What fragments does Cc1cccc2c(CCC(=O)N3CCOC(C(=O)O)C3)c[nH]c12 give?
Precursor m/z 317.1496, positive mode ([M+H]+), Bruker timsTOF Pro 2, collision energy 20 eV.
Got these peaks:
mz_values = { 132.0659, 144.0816, 186.0924, 317.1499 };
intensity_values = { 380, 1000, 337, 261 };
Collision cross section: 165.4
